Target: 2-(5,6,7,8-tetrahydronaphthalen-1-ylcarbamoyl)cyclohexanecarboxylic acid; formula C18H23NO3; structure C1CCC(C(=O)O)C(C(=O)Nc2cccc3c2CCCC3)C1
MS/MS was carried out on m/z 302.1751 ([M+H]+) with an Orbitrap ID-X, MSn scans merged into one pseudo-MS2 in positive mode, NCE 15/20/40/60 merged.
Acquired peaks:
[284.1645,100.0] [148.1119,79.3] [174.0913,58.1] [106.0650,37.9] [91.0541,28.0] [146.0963,27.5] [81.0697,25.7] [302.1752,17.3]
[256.1695,14.1] [156.0806,13.0] [131.0728,10.6] [147.0803,6.7] [155.0703,6.4] [83.0854,6.2]
